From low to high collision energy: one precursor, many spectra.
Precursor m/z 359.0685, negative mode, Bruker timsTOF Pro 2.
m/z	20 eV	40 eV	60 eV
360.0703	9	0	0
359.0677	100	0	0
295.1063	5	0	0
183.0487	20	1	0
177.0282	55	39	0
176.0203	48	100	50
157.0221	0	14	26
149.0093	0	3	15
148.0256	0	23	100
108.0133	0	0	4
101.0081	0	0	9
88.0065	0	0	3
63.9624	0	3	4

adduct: [M-H]-
formula: C15H15F3N2O3S
smiles: CCc1ccc(CS(=O)(=O)Nc2cc(C(F)(F)F)c[nH]c2=O)cc1
